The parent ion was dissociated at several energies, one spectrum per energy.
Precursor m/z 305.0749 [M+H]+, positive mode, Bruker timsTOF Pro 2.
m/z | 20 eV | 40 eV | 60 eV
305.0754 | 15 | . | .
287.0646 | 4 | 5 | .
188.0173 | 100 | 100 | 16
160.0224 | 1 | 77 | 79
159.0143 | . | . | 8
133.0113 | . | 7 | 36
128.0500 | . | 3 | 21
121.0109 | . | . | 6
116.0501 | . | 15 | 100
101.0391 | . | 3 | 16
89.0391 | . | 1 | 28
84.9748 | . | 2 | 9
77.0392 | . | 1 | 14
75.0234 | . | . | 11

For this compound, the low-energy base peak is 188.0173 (C10H6NOS+) and the high-energy base peak is 116.0501 (C8H6N+).
1. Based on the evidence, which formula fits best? C18H12N2OS
2. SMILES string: C#Cc1cccc(NC(=O)c2csc(-c3ccccc3)n2)c1
